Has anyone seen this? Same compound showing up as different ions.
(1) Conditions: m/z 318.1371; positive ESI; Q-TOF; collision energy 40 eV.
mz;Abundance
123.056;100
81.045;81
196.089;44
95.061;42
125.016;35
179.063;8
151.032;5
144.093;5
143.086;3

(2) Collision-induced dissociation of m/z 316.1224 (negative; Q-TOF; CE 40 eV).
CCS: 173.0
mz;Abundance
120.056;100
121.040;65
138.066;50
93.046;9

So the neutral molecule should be 317.1298 from 318.1371 as [M+H]+, 317.1297 from 316.1224 as [M-H]-.
1. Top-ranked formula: C17H20ClN3O
2. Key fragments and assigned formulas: from the [M-H]- precursor, 138.066 C6H8N3O-, 121.040 C6H5N2O-, 120.056 C6H6N3-, 93.046 C5H5N2-
3. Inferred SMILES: O=C(CCc1c[nH]cn1)N1CCCC1Cc1ccccc1Cl
